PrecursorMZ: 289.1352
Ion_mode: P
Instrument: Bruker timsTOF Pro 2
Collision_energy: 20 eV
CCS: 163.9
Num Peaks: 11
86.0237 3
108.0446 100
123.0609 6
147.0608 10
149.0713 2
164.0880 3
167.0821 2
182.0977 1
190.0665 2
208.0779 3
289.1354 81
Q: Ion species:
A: [M+H]+
Q: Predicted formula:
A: C16H17FN2O2
Q: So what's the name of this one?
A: 5-(4-fluorophenyl)-1-(2-methyl-1H-pyrrole-3-carbonyl)pyrrolidin-3-ol
Q: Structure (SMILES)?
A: Cc1[nH]ccc1C(=O)N1CC(O)CC1c1ccc(F)cc1
